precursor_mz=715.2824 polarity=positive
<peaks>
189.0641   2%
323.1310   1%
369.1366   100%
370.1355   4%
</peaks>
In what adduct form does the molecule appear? [2M+Na]+
Monoisotopic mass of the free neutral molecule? 346.1463
Formula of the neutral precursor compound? C17H22N4O2S
Parent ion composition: C34H44N8NaO4S2+
What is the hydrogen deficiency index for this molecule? 9
Instrument: Bruker timsTOF Pro 2
CE: stepped 20/40/60 eV
Collision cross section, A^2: 255.1
